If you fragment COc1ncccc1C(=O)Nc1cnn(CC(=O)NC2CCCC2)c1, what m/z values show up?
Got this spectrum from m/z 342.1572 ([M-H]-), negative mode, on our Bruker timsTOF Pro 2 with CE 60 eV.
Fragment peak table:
78.035 11 C5H4N-
81.033 4 C5H5O-
82.016 2
95.024 7 C4H3N2O-
107.013 20 C6H3O2-
108.021 100 C4H2N3O-
110.036 4 C4H4N3O-
147.018 5
215.058 6 C10H7N4O2-
